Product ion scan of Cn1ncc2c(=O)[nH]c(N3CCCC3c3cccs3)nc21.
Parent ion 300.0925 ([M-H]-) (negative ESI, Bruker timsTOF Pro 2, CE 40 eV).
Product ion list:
[266.106, 550] / [216.089, 330] C10H10N5O- / [164.058, 1000] C6H6N5O- / [149.046, 72] C6H5N4O- / [143.062, 963] / [141.047, 48] / [123.027, 99] C7H7S- / [121.051, 50] C5H5N4-
Collision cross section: 172.8
